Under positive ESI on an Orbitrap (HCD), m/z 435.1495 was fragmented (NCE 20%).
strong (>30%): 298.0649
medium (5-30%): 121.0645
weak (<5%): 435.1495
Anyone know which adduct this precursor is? [M+H]+. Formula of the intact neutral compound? C23H22N4O3S. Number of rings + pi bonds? 15. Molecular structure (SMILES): COc1ccccc1CNC(=O)CSc1nc2c(-c3ccccc3)c[nH]c2c(=O)n1C.
